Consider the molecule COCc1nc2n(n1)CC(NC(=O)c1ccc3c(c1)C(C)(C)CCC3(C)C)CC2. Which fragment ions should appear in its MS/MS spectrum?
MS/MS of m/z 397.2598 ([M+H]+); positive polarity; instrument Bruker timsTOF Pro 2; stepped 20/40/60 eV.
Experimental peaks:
# S (above 30% of base peak)
134.0721 [C7H8N3+] 215.1441 [C15H19O+] 397.2622 [C23H33N4O2+]
# M (5-30%)
365.2350 [C22H29N4O+]
# W (below 5%)
131.0860 [C10H11+] 145.1022 [C11H13+] 172.1248 [C13H16+] 200.1203 348.2094 [C22H26N3O+]
Collision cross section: 211.3
